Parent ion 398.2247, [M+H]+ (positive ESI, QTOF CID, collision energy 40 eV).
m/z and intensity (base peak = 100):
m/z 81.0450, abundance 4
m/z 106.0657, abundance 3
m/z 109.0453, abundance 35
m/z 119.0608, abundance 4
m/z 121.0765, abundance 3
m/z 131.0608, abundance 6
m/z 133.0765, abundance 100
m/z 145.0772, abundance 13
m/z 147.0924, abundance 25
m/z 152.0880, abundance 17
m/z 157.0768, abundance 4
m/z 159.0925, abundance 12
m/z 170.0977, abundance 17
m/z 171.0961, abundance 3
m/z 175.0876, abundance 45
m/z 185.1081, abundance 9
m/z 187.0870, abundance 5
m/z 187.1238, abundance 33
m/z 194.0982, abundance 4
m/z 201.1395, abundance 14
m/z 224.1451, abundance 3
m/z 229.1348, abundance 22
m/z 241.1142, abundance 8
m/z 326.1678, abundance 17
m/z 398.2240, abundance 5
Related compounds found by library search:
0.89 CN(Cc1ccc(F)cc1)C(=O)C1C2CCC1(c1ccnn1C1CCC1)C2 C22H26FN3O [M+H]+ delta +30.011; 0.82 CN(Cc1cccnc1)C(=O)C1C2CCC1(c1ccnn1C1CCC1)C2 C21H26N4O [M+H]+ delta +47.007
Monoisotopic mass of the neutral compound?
397.2166
Anyone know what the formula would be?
C23H28FN3O2
Q: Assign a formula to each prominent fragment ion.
326.1678 C19H21FN3O+; 187.0870 C11H11N2O+; 170.0977 C9H13FNO+; 152.0880 C9H11FN+; 133.0765 C8H9N2+; 131.0608 C8H7N2+; 109.0453 C7H6F+; 81.0450 C4H5N2+
Telltale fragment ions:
109.0453 = fluorobenzyl
Total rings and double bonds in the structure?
11
Inferred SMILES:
O=C(C1C2CCC1(c1ccnn1C1CCC1)C2)N(CCO)Cc1cccc(F)c1
